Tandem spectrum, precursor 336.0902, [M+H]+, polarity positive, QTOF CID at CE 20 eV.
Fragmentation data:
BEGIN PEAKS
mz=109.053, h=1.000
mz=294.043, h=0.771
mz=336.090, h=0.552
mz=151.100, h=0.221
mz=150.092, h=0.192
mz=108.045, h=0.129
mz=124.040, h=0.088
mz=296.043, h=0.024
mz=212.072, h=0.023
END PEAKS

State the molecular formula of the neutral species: C16H17NO5S
Which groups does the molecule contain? carboxylic acid, aniline nitrogen, sulfonamide, benzene ring
Structure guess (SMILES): CCCOc1cccc(NS(=O)(=O)c2ccc(C(=O)O)cc2)c1
